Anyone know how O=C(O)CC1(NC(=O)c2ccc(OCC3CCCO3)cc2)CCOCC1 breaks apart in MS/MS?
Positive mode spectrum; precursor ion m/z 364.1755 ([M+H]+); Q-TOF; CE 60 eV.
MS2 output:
65.039:31 67.055:50 71.050:27 77.039:28 79.054:24 85.065:155 93.034:318 121.029:999
CCS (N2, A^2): 191.7
